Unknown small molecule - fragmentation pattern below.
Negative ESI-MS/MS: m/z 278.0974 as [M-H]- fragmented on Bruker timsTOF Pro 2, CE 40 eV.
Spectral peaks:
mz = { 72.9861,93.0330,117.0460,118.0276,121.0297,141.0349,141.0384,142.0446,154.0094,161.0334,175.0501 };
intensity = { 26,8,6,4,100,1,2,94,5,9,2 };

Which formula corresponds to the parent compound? C13H17N3O2S
What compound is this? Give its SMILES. CCCc1nnc(NCc2ccc(OC)c(O)c2)s1
